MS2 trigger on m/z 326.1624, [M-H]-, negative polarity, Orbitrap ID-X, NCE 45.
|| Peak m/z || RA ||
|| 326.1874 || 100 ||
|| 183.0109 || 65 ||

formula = C17H21N5O2
